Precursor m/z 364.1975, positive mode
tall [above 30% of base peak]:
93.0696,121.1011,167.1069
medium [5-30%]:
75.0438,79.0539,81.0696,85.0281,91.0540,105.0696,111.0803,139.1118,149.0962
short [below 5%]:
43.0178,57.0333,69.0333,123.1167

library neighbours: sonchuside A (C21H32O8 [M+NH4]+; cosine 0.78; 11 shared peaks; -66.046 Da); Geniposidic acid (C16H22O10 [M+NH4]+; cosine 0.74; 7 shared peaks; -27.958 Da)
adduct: [M+NH4]+
formula: C16H26O8
fragments: 167.1069 C10H15O2+; 149.0962 C10H13O+; 139.1118 C9H15O+; 121.1011 C9H13+; 105.0696 C8H9+; 93.0696 C7H9+; 91.0540 C7H7+; 85.0281 C4H5O2+
name: [(2S,3R,4S,5S,6R)-3,4,5-trihydroxy-6-(hydroxymethyl)oxan-2-yl] (2E,6E)-8-hydroxy-2,6-dimethylocta-2,6-dienoate
smiles: CC(=CCO)CCC=C(C)C(=O)OC1OC(CO)C(O)C(O)C1O
reported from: Radermachera sinica, Penstemon virens
instrument: Orbitrap ID-X
collision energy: NCE 15/20/60 merged
